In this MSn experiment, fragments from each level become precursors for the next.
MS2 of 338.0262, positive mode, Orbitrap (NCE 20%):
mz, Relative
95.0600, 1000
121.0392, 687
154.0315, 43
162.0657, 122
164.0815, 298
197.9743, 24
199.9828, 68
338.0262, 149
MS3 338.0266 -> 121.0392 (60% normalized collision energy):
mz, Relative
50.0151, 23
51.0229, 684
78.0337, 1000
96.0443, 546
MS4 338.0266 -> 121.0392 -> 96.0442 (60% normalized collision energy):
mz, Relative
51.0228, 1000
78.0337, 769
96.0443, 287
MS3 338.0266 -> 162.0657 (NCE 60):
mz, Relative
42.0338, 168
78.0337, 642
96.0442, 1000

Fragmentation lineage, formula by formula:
C13H12N3O4S2+ -(C7H7NO3S2)-> C6H5N2O+
C13H12N3O4S2+ -(C5H4O3S2)-> C8H8N3O+
{"adduct": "[M+H]+", "formula": "C13H11N3O4S2", "class": "Amino acids, peptides, and analogues", "smiles": "CN1C(C(=O)Nc2ccccn2)=C(O)c2sccc2S1(=O)=O", "name": "tenoxicam"}
